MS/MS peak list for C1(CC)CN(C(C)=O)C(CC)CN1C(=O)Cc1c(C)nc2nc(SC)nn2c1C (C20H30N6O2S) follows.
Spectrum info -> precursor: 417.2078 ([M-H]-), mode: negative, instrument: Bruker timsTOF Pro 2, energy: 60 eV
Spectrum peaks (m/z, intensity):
strong (>30%): 186.054
medium (5-30%): 160.075 185.047 [C9H5N4O-] 192.048 218.027 233.050 [C10H9N4OS-]
weak (<5%): 159.067 189.022 [C8H5N4S-] 190.031 207.070 [C9H11N4S-]
CCS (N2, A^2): 194.2
